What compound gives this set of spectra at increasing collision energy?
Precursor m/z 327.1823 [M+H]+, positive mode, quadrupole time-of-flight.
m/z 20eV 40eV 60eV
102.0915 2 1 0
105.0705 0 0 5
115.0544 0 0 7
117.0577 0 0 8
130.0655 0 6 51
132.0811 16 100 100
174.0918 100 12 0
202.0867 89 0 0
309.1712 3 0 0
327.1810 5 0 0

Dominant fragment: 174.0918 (C11H12NO+) at low energy, 132.0811 (C9H10N+) at high energy.
Give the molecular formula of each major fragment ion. 202.0867 C12H12NO2+, 174.0918 C11H12NO+, 132.0811 C9H10N+, 130.0655 C9H8N+
Formula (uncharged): C18H22N4O2
Identified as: (3S)-2-acetyl-N-[3-(1H-pyrazol-1-yl)propyl]-1,2,3,4-tetrahydroisoquinoline-3-carboxamide
Structure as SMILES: CC(=O)N1Cc2ccccc2CC1C(=O)NCCCn1cccn1
